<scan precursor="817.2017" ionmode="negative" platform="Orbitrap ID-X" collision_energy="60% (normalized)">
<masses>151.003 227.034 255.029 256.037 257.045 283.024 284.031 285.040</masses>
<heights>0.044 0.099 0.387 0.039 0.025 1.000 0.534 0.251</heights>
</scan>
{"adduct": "[M+HCOO]-", "neutral_mass": "772.2062", "diagnostic_ions": "151.003 = flavonoid A-ring RDA ion (1,3A-)", "formula": "C33H40O21", "class": "Phenylpropanoids and polyketides > Flavonoids", "np_class": "Shikimates and Phenylpropanoids > Flavonoids", "groups": "phenol; alcohol; glycoside; benzene ring", "smiles": "O=c1c(OC2OC(CO)C(O)C(O)C2OC2OC(CO)C(O)C(O)C2O)c(-c2ccc(O)cc2)oc2cc(OC3OC(CO)C(O)C(O)C3O)cc(O)c12", "name": "Kaempferol 3-sophoroside-7-glucoside", "reported_from": "Equisetum ramosissimum, Crocus sativus, Brassica napus, Equisetum hyemale and 3 more"}
